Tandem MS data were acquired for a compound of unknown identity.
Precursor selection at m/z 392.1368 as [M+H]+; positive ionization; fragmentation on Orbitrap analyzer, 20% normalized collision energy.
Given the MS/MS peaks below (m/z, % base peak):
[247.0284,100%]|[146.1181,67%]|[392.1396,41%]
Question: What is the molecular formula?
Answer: C19H22ClN3O4
Question: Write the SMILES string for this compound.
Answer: COCC1(O)CCN(C(=O)Nc2ccnc(Oc3ccccc3Cl)c2)CC1
